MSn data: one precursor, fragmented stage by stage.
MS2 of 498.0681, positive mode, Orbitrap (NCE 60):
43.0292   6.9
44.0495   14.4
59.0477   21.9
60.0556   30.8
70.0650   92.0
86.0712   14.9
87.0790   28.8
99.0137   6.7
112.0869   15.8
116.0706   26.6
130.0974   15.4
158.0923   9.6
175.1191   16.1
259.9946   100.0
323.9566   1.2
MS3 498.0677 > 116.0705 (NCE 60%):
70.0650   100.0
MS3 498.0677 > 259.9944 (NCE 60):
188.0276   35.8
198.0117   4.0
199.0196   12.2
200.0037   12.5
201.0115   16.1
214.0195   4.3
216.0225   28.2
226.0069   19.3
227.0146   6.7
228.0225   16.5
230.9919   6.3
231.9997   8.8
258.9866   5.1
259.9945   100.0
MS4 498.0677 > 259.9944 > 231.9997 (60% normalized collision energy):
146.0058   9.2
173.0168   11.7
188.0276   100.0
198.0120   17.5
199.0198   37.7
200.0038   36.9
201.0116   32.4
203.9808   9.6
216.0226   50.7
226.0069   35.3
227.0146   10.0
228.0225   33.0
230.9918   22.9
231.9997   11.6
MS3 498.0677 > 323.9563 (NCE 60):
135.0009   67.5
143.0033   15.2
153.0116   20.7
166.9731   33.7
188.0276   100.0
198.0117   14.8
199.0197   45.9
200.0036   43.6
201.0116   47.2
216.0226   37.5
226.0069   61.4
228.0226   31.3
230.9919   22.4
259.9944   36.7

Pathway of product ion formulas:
C17H20N7O5S3+ -(C12H10N6O3S3)-> C5H10NO2+
C17H20N7O5S3+ -(C6H14N4O2)-> C11H6N3O3S3+
ADDUCT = [M+H]+
FORMULA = C17H19N7O5S3
CLASS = Carboxylic acids and derivatives / Amino acids, peptides, and analogues
SMILES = NC(N)=NCCCC(NC(=O)c1sccc1NS(=O)(=O)c1cccc2nsnc12)C(=O)O
